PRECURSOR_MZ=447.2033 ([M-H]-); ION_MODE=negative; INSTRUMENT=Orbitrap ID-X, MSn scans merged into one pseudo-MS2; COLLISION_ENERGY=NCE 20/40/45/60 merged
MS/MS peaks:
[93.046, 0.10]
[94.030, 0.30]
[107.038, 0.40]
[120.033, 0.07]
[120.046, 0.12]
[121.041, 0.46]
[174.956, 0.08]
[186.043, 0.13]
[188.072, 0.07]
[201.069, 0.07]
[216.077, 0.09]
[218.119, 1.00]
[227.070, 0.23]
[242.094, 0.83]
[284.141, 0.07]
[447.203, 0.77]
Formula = C25H28N4O4
Smiles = COc1ccc(-n2nc(N3CCCC(C(=O)NCc4cccc(OC)c4)C3)ccc2=O)cc1
Name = 1-[1-(4-METHOXYPHENYL)-6-OXO-1,6-DIHYDROPYRIDAZIN-3-YL]-N-[(3-METHOXYPHENYL)METHYL]PIPERIDINE-3-CARBOXAMIDE
